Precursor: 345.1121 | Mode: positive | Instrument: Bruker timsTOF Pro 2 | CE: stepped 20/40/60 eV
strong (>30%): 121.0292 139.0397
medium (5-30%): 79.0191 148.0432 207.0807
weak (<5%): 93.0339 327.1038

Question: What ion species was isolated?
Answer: [M+H]+
Question: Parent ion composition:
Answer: C14H21N2O6S+
Question: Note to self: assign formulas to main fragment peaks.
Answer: 148.0432 C5H10NO2S+; 139.0397 C7H7O3+; 121.0292 C7H5O2+
Question: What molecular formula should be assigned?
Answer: C14H20N2O6S
Question: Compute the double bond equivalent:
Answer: 6
Question: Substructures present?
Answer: carboxylic acid; amide; sulfonamide; pyrrolidine; furan
Question: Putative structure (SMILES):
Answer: Cc1oc(CN(C)C(=O)C2CCCN2S(C)(=O)=O)cc1C(=O)O
Question: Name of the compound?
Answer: 5-{[1-(1-methanesulfonylpyrrolidin-2-yl)-N-methylformamido]methyl}-2-methylfuran-3-carboxylic acid
